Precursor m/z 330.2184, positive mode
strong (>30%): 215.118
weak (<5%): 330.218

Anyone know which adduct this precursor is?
[M+H]+
Which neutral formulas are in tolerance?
C14H30F3N3S (-0.4 ppm), C16H28FN3O3 (-1.1 ppm), C11H29ClFN7O (+1.5 ppm), C10H29FN7O2P (+2.1 ppm), C19H27N3O2 (+2.4 ppm); 12 CHNOPSFCl formulas within 5 ppm
Empirical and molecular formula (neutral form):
C19H27N3O2
Precursor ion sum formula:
C19H28N3O2+
Peak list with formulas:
215.118 C13H15N2O+
Resolved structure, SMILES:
Cc1[nH]c2ccc(N(C)C)cc2c(=O)c1CN1CC(C)OC(C)C1
State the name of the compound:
6-(dimethylamino)-3-[(2,6-dimethyl-4-morpholinyl)methyl]-2-methyl-4-quinolinol
MS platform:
Orbitrap ID-X
CE:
NCE 20%
